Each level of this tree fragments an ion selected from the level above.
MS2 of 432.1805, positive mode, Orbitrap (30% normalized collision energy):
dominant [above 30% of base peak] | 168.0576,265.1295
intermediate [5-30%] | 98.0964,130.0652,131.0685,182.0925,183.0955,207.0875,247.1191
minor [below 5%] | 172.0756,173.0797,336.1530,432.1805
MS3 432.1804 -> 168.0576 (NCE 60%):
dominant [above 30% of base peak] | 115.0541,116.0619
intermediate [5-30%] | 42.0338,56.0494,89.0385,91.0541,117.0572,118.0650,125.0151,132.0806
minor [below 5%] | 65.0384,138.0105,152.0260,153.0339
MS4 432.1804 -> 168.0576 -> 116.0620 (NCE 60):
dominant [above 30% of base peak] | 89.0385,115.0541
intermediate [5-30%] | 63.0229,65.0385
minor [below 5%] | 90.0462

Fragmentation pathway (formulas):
C21H27ClN5O3+ -(C12H16N4O3)-> C9H11ClN+ -(ClH3N)-> C9H8+
Adduct	[M+H-H2O]+
Formula	C21H28ClN5O4
Smiles	CC1CN(C(=O)Cn2cc(NC(=O)NCC(C)(O)c3cccc(Cl)c3)cn2)CC(C)O1
